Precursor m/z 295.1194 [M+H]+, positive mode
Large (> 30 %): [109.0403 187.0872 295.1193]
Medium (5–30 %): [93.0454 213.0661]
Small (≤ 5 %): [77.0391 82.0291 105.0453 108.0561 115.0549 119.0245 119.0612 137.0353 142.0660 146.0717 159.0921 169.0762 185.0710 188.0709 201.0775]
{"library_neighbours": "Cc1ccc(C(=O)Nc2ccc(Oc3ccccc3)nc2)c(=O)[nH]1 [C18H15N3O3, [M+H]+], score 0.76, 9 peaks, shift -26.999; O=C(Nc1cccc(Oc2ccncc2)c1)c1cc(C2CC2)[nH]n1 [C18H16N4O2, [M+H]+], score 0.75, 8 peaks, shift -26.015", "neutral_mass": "294.1117", "formula": "C16H14N4O2", "smiles": "Cc1[nH]ncc1C(=O)Nc1ccc(Oc2ccccc2)nc1", "instrument": "Bruker timsTOF Pro 2", "collision_energy": "stepped 20/40/60 eV", "ccs": "174.6"}
